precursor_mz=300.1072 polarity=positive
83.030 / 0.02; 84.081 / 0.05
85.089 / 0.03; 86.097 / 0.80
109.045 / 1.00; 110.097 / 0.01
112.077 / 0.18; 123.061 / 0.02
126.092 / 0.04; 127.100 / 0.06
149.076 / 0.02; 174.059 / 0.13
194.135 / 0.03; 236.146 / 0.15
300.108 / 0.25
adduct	[M+H]+
formula	C14H18FNO3S
fragments	174.059 C7H12NO2S+, 127.100 C7H13NO+, 126.092 C7H12NO+, 112.077 C6H10NO+, 109.045 C7H6F+, 86.097 C5H12N+, 84.081 C5H10N+
smiles	C(C)N(C(=O)CS(=O)(=O)Cc1cccc(F)c1)C1CC1
instrument	Bruker timsTOF Pro 2
collision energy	20 eV
ccs	161.1
